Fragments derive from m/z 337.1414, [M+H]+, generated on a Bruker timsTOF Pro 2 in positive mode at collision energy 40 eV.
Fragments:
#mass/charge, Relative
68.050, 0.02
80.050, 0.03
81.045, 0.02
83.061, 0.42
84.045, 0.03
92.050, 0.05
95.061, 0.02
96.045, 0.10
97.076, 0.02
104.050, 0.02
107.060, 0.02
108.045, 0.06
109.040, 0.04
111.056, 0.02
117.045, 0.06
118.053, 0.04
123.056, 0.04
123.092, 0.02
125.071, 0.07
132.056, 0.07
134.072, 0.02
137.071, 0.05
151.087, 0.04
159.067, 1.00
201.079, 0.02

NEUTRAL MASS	336.1335
PRECURSOR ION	C17H17N6O2+
FRAGMENTS	159.067 C8H7N4+, 96.045 C5H6NO+, 83.061 C4H7N2+
FORMULA	C17H16N6O2
RDBE	13
GROUPS	benzene ring, pyrazole
SMILES	c1ccc2[nH]nc(-c3noc(CCCc4nc(C5CC5)no4)n3)c2c1
